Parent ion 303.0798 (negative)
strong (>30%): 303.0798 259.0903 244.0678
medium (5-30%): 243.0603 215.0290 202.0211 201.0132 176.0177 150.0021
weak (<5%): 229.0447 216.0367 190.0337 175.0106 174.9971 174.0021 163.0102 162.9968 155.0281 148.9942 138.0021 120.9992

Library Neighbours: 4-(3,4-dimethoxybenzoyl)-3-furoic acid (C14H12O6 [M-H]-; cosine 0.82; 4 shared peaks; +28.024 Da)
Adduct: [M-H]-
Formula: C15H16N2O3S
Precursor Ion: C15H15N2O3S-
Smiles: CCCCc1c(O)nc2sc3cc(OC)ccc3n2c1=O
Name: 3-butyl-2-hydroxy-8-methoxy-4H-pyrimido[2,1-b][1,3]benzothiazol-4-one
Instrument: Orbitrap ID-X
Collision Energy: merged NCE 20/30/60
